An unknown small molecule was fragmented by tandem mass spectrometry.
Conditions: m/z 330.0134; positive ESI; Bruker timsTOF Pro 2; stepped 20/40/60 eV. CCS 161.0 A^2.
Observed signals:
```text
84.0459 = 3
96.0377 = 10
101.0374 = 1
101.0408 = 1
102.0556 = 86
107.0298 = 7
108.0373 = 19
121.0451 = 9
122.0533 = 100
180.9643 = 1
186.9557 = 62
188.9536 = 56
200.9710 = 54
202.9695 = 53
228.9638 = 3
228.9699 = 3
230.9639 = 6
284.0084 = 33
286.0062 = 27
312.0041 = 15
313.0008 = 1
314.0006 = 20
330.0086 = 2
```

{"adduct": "[M+H]+", "formula": "C13H13BrFNO3", "smiles": "O=C(CCc1ccc(Br)cc1F)NC1(C(=O)O)CC1"}
